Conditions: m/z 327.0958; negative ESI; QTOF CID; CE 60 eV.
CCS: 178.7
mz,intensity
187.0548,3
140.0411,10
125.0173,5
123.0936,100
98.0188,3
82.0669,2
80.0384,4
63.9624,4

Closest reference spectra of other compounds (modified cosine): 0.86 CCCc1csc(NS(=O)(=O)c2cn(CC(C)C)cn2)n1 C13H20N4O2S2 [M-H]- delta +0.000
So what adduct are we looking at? [M-H]-
MolecularFormula: C13H20N4O2S2
Which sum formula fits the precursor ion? C13H19N4O2S2-
Assign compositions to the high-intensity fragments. 140.0411 C6H8N2S-, 125.0173 C5H5N2S-, 123.0936 C7H11N2-, 80.0384 C4H4N2-, 63.9624 O2S-
Annotated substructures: sulfonamide; imidazole; thiazole
What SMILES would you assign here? n1(CC(C)C)cnc(S(=O)(=O)Nc2nc(C(C)C)cs2)c1
Molecule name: 1-(2-methylpropyl)-N-[4-(propan-2-yl)-1,3-thiazol-2-yl]-1H-imidazole-4-sulfonamide
